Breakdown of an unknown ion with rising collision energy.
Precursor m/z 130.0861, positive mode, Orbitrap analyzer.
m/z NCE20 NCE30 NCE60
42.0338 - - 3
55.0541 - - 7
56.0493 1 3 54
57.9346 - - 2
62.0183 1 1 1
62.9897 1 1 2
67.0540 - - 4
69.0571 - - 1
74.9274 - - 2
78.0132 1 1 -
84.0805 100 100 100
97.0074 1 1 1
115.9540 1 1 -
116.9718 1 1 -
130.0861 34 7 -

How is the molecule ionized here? [M+H]+
Which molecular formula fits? C6H11NO2
Q: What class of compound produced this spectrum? Organic acids and derivatives > Carboxylic acids and derivatives > Amino acids, peptides, and analogues
Connectivity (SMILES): C1CCCC(C(=O)O)N1
Title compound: L-pipecolate
Has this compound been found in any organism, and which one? Phaseolus vulgaris, Lunaria annua, Homo sapiens, Phaseolus lunatus and 1 more
